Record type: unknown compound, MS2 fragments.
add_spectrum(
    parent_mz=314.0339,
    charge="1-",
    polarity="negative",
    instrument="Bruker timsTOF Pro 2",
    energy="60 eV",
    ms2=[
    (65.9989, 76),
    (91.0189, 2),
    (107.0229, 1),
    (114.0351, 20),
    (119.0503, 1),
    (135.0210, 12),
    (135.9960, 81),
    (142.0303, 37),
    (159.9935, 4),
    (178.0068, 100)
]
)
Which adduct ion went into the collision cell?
[M-H]-
Elemental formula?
C15H10ClN3O3
Report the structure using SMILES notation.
c1c(Cl)cccc1-c1cc(C(=O)Nc2cnccc2O)no1
